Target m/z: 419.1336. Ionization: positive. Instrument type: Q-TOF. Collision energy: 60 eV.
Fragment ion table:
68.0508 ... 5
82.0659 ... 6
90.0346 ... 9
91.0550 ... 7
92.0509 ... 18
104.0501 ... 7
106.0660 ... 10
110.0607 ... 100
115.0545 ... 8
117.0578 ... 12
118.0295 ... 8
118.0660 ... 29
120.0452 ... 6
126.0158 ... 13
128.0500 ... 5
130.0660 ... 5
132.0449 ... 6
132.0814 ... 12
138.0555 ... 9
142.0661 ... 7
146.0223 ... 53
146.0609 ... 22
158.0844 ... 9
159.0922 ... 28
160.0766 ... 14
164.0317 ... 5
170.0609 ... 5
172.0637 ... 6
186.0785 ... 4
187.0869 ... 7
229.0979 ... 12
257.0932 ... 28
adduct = [M+H]+
formula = C20H17F3N4O3
smiles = Cc1noc(C)c1CC(=O)Nc1cccc(C(=O)Nc2cc(C(F)(F)F)ccn2)c1
